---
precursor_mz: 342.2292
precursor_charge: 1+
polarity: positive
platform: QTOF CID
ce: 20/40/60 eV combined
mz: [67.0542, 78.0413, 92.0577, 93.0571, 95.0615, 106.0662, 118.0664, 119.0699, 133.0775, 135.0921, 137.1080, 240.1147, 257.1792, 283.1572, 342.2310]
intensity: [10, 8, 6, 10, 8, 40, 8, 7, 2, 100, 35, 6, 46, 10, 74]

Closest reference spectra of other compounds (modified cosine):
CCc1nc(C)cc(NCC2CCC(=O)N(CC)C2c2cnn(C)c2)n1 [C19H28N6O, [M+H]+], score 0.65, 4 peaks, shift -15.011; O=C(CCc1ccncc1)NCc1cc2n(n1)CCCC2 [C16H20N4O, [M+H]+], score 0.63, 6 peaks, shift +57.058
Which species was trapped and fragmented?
[M+H]+
Molecular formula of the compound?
C19H27N5O
Key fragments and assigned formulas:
283.1572 C16H19N4O+, 257.1792 C15H21N4+, 137.1080 C8H13N2+, 135.0921 C8H11N2+, 106.0662 C7H8N+, 95.0615 C5H7N2+, 93.0571 C6H7N+, 67.0542 C5H7+
Structure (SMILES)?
CC(C)NC(=O)Nc1ccc(CNC2CCCc3c2cnn3C)cc1
